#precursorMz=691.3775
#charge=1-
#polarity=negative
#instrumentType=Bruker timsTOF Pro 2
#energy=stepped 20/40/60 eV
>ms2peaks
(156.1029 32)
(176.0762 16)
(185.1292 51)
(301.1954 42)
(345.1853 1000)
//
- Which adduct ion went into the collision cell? [2M-H]-
- Formula: C16H30N2O4S
- What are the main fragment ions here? 345.1853 C16H29N2O4S-, 301.1954 C15H29N2O2S-, 185.1292 C9H17N2O2-
- Name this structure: 2-[(1-cyclohexylmethanesulfonylpiperidin-4-yl)(ethyl)amino]acetic acid
- What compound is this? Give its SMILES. CCN(CC(=O)O)C1CCN(S(=O)(=O)CC2CCCCC2)CC1
